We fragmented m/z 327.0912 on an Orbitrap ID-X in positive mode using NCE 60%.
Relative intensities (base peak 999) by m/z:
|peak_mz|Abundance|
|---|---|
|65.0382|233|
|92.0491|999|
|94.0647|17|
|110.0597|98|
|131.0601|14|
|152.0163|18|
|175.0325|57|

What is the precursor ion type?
[M+H]+
Monoisotopic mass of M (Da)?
326.0837
What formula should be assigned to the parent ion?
C16H15N4O2S+
Fragmentation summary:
175.0325 C9H7N2S+, 110.0597 C6H8NO+, 92.0491 C6H6N+
What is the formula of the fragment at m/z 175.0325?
C9H7N2S+
Which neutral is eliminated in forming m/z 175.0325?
C7H8N2O2
From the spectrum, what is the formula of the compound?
C16H14N4O2S
How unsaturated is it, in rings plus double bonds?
12
Moieties:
carbamate, pyridine, thiophene
Assigned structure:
O=C(NCc1nccnc1-c1cccs1)OCc1cccnc1
